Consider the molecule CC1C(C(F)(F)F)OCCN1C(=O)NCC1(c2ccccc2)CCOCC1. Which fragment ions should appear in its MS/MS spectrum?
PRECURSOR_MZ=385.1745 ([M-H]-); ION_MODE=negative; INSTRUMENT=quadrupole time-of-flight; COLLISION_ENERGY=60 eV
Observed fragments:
strong (>30%): 68.9958 80.0516 98.0613
medium (5-30%): 96.0456 98.0414 108.0426 141.0703 193.0842
weak (<5%): 82.0294 96.0517
Collision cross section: 187.2
